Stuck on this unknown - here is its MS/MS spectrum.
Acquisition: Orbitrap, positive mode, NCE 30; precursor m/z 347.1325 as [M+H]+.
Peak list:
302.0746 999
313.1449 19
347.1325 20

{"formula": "C20H18N4S", "name": "N-[4-(9H-beta-carbolin-1-yl)phenyl]-N'-ethylthiourea", "smiles": "CCNC(=S)Nc1ccc(-c2nccc3c2[nH]c2ccccc23)cc1"}
